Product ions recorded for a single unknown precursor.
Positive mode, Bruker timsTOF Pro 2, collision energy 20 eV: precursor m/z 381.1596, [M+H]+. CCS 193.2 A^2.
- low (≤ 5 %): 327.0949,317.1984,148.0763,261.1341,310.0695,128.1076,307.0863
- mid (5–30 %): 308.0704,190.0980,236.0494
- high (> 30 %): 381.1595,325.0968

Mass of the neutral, [M+H]+ basis: 381.1596 - 1.0073 = 380.1523 Da
Considering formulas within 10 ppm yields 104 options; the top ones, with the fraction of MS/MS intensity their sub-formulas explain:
C17H24N4O4S +1.3 ppm, 95%
C15H26FN2O6P +2.8 ppm, 91%
C14H28ClF3N2O2S +2.9 ppm, 92%
C13H28F3N2O3PS +3.4 ppm, 92%
Looks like C17H24N4O4S is the answer: fragments fit, +1.3 ppm, RDBE 8.
Candidate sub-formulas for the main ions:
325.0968 C13H17N4O4S+, loss of butene (C4H8)
308.0704 C13H14N3O4S+, loss of C4H11N
236.0494 C10H10N3O2S+, loss of C7H15NO2
190.0980 C10H12N3O+, loss of C7H13NO3S
Observed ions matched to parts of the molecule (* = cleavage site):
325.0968 *NC(=O)C(C)S(=O)(=O)c1nnc(-c2ccc(OC)cc2)n1C
308.0704 *C(=O)C(C)S(=O)(=O)c1nnc(-c2ccc(OC)cc2)n1C
190.0980 *c1nnc(-c2ccc(OC)cc2)n1C
The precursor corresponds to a C17H24N4O4S species with structure COc1ccc(-c2nnc(S(=O)(=O)C(C)C(=O)NC(C)(C)C)n2C)cc1.
